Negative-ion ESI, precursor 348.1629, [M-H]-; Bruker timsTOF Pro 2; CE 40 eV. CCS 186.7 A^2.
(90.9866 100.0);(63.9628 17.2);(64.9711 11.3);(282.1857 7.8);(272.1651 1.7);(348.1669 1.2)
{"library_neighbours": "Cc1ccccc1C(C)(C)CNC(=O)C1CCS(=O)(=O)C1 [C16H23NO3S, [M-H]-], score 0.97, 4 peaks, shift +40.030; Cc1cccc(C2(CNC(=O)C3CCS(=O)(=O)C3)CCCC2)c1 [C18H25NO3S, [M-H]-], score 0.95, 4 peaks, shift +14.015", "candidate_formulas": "C16H25F2NO5 (+0.3 ppm), C19H27NO3S (-2.8 ppm), C17H21F2N5O (-3.6 ppm); 41 CHNOPSFCl formulas within 10 ppm", "formula": "C19H27NO3S", "fragments": "282.1857 C19H24NO-, 90.9866 C2H3O2S-, 64.9711 HO2S-, 63.9628 O2S-", "smiles": "C1(C(=O)NCC2(c3ccccc3C)CCCCC2)CCS(=O)(=O)C1"}
